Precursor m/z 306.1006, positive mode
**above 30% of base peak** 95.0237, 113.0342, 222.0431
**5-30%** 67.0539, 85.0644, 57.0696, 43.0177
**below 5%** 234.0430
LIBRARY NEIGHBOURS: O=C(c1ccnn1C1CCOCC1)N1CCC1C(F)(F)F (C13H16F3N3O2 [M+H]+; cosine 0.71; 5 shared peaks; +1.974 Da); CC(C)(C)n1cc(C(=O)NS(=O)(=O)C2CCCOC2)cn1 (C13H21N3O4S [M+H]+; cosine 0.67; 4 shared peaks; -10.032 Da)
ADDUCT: [M+H]+
NEUTRAL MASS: 305.0931
CANDIDATE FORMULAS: C12H19NO6S (0.0 ppm), C15H16ClN3O2 (+0.7 ppm), C8H16ClN9S (-1.5 ppm); 23 CHNOPSFCl formulas within 5 ppm
FORMULA: C15H16ClN3O2
PRECURSOR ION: C15H17ClN3O2+
DIAGNOSTIC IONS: 57.0696 = butyl cation
SMILES: O=C(Nc1cccc(Cl)c1)c1ccnn1C1CCOCC1
INSTRUMENT: Orbitrap ID-X
COLLISION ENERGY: NCE 30%
